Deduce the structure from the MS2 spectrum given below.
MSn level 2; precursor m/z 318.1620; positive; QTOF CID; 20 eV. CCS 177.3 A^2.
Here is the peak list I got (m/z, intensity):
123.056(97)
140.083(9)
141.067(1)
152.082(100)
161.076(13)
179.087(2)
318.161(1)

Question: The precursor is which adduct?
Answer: [M+H]+
Question: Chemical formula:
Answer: C17H20FN3O2
Question: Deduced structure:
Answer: c1cc(F)ccc1C1OCCC1CNC(=O)c1cc(CC)n[nH]1
Question: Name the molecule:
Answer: 3-ethyl-N-{[(2R,3S)-2-(4-fluorophenyl)oxolan-3-yl]methyl}-1H-pyrazole-5-carboxamide
